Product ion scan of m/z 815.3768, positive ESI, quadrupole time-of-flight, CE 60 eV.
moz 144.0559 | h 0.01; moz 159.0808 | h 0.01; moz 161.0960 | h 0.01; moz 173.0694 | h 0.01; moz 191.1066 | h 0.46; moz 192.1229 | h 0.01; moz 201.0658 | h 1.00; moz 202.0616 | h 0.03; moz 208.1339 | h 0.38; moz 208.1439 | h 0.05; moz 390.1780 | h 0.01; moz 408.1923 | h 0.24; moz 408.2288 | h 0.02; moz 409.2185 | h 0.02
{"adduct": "[2M+H]+", "formula": "C23H25N3O4", "fragments": "208.1339 C12H18NO2+, 201.0658 C11H9N2O2+, 191.1066 C12H15O2+", "rdbe": "13", "smiles": "COc1ccc(C2CCCN2C(=O)CCc2nc(=O)c3ccccc3[nH]2)cc1OC", "name": "2-{3-[2-(3,4-dimethoxyphenyl)pyrrolidin-1-yl]-3-oxopropyl}-3,4-dihydroquinazolin-4-one"}
